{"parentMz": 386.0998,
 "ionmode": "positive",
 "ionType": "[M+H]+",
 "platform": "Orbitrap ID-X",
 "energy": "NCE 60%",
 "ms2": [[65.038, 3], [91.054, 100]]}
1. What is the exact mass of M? 385.0919
2. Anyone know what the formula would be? C19H19N3O2S2
3. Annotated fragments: 91.054 C7H7+; 65.038 C5H5+
4. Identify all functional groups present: lactam, thioether, benzene ring, thiophene, pyrimidine
5. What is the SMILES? CSc1nc2ccsc2c(=O)n1CC1CC(=O)N(Cc2ccccc2)C1
